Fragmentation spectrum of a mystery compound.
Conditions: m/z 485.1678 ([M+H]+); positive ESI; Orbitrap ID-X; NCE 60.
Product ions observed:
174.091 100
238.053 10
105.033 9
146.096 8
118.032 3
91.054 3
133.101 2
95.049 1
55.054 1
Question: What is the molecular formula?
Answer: C24H28N4O3S2
Question: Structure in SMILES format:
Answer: Cc1ccc(C)c2sc(N3CCN(C(=O)c4ccc(S(=O)(=O)N5CCCC5)cc4)CC3)nc12
